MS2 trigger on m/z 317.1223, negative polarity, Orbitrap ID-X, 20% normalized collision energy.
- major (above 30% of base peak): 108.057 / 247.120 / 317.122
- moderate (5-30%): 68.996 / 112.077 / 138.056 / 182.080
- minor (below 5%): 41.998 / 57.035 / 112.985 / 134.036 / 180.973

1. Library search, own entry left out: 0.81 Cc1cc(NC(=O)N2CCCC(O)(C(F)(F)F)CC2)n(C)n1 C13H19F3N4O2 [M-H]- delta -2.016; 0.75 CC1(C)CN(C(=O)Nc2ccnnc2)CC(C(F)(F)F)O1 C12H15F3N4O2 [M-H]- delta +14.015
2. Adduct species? [M-H]-
3. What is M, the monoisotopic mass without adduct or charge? 318.1304
4. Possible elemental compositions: C13H25F3OS2 (-1.0 ppm), C18H20ClFN2 (-1.0 ppm), C16H16F2N4O (+1.1 ppm), C12H21F3O6 (+1.7 ppm), C13H17F3N4O2 (-2.5 ppm); 21 CHNOPSFCl formulas within 5 ppm
5. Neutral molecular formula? C13H17F3N4O2
6. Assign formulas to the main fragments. 247.120 C12H15N4O2-; 112.077 C6H10NO-; 108.057 C5H6N3-
7. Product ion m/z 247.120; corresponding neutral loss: CHF3
8. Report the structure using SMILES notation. C(=O)(Nc1ccnc(C)n1)N1CCCC(O)(C(F)(F)F)CC1
9. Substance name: 4-hydroxy-N-(2-methylpyrimidin-4-yl)-4-(trifluoromethyl)azepane-1-carboxamide
